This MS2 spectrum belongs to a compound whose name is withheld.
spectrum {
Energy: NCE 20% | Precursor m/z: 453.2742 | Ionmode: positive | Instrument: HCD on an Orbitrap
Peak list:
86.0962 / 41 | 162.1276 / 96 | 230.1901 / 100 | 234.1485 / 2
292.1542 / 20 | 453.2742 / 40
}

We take [M+H]+, so the intact neutral weighs 453.2742 - 1.0073 = 452.2669 Da.
Exam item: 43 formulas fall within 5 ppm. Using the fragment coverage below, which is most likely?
C22H37ClN6O2 +0.6 ppm, 100%
C27H36N2O4 -1.3 ppm, 100%
C20H36N8O2S -2.8 ppm, 100%
C24H37FN2O5 -3.8 ppm, 100%
C23H32N8O2 +4.6 ppm, 100%
Peak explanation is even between C27H36N2O4 and C23H32N8O2. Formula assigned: C27H36N2O4 (-1.3 ppm, RDBE 11).
Assign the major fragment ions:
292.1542 C16H22NO4+, loss of C11H15N
230.1901 C16H24N+, loss of C11H13NO4
162.1276 C11H16N+, loss of C16H21NO4
86.0962 C5H12N+, loss of C22H25NO4
Structural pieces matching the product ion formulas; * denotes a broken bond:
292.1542 *C(CC(C)C)NC(=O)Cc1ccc(C(=O)O)c(OCC)c1
230.1901 *C(CC(C)C)c1ccccc1N1CCCCC1
162.1276 *c1ccccc1N1CCCCC1
86.0962 *N1CCCCC1
NP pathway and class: Terpenoids; Diterpenoids
In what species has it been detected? Salvia regla
Top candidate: Repaglinide, C27H36N2O4, SMILES CCOc1cc(CC(=O)NC(CC(C)C)c2ccccc2N2CCCCC2)ccc1C(=O)O
